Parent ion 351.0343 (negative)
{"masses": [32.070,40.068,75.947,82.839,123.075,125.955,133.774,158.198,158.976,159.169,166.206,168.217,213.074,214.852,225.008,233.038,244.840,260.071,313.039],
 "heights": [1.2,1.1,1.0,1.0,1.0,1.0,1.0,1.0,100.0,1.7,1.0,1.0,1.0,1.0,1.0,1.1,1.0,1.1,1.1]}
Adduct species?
[M-H]-
neutral_monoisotopic_mass:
352.0415
Formulas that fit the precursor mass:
C13H18Cl2N2O3S (+0.2 ppm), C10H13ClN4O8 (-1.7 ppm), C9H17ClO12 (+2.1 ppm), C14H13ClN4O3S (+5.4 ppm), C17H9ClF4N2 (+7.2 ppm); 150 CHNOPSFCl formulas within 10 ppm
Formula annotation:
C13H18Cl2N2O3S
Which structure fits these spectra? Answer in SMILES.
C(c1cc(Cl)cc(Cl)c1)S(=O)(=O)N(CCCC)CC(N)=O
Molecule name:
2-[N-butyl(3,5-dichlorophenyl)methanesulfonamido]acetamide
Instrument:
Bruker timsTOF Pro 2
CE:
60 eV
Collision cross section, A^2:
186.2
